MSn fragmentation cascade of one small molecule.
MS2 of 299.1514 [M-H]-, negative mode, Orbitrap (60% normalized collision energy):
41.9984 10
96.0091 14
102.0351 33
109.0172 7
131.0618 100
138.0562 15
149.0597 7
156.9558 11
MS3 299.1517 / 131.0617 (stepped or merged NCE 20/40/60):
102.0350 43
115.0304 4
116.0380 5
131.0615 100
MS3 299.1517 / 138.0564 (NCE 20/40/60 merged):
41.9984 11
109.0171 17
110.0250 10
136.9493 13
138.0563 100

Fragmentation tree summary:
C16H19N4O2-, minus C8H12N2O2 gives C8H7N2-
C16H19N4O2-, minus C9H11N3 gives C7H8NO2-
Which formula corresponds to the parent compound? C16H20N4O2
Elucidated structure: CCN1CC(C(=O)NCc2nc3ccccc3n2C)CC1=O
